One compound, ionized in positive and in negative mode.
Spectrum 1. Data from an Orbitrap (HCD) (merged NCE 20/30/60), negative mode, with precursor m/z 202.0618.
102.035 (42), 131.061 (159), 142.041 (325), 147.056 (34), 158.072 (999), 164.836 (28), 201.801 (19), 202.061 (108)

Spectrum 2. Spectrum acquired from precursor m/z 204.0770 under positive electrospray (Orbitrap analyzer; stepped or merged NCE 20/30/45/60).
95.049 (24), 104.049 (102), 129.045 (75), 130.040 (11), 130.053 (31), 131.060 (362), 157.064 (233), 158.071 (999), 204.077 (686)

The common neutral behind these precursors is 203.0691 from 202.0618 as [M-H]-, 203.0697 from 204.0770 as [M+H]+.
Question: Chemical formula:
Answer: C10H9N3O2
Question: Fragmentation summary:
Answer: from the [M+H]+ precursor, 158.071 C9H8N3+, 157.064 C9H7N3+, 131.060 C8H7N2+, 130.053 C8H6N2+, 129.045 C8H5N2+
Question: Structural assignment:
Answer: c1ccc2ncnc(NCC(=O)O)c2c1
